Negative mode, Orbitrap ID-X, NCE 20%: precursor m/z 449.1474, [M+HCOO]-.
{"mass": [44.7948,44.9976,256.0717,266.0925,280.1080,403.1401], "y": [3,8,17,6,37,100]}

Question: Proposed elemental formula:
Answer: C22H20N4O4
Question: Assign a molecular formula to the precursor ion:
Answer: C23H21N4O6-
Question: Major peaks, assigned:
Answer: 403.1401 C22H19N4O4-, 280.1080 C16H14N3O2-, 266.0925 C15H12N3O2-
Question: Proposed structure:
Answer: O=C(Cn1c(=O)n(CCc2ccccc2)c(=O)c2ncccc21)NCc1ccco1
